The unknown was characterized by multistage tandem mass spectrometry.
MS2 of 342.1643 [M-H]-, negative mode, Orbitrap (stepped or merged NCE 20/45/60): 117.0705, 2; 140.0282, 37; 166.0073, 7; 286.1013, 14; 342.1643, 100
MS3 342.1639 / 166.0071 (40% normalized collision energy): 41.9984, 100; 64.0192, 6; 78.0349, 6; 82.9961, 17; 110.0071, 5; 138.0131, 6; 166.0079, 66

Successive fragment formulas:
C19H24N3OS-, minus C13H20 gives C6H4N3OS-
1. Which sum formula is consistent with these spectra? C19H25N3OS
2. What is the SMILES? CCC(C(=O)Nc1c2c(nn1C(C)(C)C)CSC2)c1ccccc1
